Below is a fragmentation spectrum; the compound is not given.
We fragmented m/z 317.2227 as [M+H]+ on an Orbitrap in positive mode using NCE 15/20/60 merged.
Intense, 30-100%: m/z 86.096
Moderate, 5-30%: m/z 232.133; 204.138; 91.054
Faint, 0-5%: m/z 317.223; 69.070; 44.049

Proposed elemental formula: C19H28N2O2. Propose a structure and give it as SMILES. CC(C)CC(NC(=O)Cc1ccccc1)C(=O)N1CCCCC1.
